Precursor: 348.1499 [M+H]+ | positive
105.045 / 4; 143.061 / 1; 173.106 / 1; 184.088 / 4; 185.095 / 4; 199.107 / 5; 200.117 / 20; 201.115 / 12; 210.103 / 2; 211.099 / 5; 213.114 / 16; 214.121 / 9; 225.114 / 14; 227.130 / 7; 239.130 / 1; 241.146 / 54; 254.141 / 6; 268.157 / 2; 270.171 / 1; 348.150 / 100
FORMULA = C16H21N5O2S
SMILES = Cc1nc(-c2cccnc2)nc(N2CCN(S(C)(=O)=O)CC2)c1C
INSTRUMENT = Bruker timsTOF Pro 2
COLLISION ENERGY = stepped 20/40/60 eV
CCS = 178.8
